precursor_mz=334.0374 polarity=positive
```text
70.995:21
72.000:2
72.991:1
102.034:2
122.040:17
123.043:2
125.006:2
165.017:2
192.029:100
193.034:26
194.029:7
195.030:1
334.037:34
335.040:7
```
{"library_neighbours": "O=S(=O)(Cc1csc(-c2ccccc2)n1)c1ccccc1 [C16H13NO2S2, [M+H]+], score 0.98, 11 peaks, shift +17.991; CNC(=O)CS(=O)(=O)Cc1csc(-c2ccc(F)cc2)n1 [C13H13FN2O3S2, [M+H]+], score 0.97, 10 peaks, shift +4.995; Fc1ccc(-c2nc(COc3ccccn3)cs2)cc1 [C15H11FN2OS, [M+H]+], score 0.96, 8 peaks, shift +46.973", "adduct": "[M+H]+", "neutral_mass": "333.0293", "formula": "C16H12FNO2S2", "precursor_ion": "C16H13FNO2S2+", "smiles": "O=S(=O)(Cc1csc(-c2ccccc2F)n1)c1ccccc1", "instrument": "Bruker timsTOF Pro 2", "collision_energy": "20/40/60 eV combined", "ccs": "169.5"}
